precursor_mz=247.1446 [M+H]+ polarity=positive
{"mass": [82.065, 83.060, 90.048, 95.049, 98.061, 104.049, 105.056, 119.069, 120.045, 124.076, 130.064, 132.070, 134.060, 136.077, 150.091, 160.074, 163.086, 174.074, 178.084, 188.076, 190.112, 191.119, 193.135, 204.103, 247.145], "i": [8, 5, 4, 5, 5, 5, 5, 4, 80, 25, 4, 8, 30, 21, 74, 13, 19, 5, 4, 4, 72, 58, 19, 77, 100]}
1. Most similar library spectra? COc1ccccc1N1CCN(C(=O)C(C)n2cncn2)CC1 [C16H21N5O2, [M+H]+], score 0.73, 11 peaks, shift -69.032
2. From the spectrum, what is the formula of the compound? C14H18N2O2
3. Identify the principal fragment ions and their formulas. 204.103 C12H14NO2+, 191.119 C11H15N2O+, 160.074 C10H10NO+, 130.064 C9H8N+, 90.048 C7H6+, 83.060 C4H7N2+
4. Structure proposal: CCc1c(C(C)NCC(N)=O)oc2ccccc12
5. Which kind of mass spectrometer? Bruker timsTOF Pro 2
6. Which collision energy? 20/40/60 eV combined
7. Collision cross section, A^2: 155.6
